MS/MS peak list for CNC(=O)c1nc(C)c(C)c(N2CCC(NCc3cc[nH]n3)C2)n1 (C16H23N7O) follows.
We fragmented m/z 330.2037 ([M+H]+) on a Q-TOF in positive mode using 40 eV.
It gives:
major (over 30%)	163.099 174.103 205.109 233.141 250.167
moderate (5 to 30%)	175.101 187.099 191.130 215.130 221.128 222.136 232.156
